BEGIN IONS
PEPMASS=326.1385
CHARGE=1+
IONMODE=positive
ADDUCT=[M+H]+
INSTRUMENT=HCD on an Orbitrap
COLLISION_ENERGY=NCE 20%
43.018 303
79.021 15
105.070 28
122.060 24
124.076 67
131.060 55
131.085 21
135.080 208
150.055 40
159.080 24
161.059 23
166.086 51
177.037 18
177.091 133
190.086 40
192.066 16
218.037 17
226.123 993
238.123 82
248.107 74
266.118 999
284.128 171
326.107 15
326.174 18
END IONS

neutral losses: C2H2O (ketene) to 284.128; C2H4O2 (acetic acid) to 266.118
formula: C19H19NO4
smiles: COc1ccc(N2C(=O)C(OC(C)=O)C2c2ccc(C)cc2)cc1
